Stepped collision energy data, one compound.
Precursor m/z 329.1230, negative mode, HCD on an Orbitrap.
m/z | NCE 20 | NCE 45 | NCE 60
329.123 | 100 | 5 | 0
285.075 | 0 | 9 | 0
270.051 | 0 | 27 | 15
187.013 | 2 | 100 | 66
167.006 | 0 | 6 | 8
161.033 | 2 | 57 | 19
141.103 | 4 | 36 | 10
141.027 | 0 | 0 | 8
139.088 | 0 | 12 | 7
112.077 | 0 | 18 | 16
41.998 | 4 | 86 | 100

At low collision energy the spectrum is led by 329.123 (C14H16F3N4O2-); at high energy, 41.998 (CNO-) takes over.
Q: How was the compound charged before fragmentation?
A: [M-H]-
Q: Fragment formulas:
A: 270.051 C11H7F3N3O2-; 187.013 C7H2F3N2O-; 161.033 C6H4F3N2-; 141.103 C7H13N2O-; 139.088 C7H11N2O-; 112.077 C6H10NO-; 41.998 CNO-
Q: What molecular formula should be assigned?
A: C14H17F3N4O2
Q: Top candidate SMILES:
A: C(F)(F)(F)c1ccc(NC(=O)N2CCNC(=O)C2C(C)C)cn1
